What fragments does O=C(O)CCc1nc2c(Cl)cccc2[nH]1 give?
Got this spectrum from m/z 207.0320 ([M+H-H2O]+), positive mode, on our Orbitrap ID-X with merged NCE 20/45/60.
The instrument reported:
tall (>30%) | 165.0215 207.0321
medium (5-30%) | 98.9994 126.0104 138.0105 179.0372
short (<5%) | 143.0604
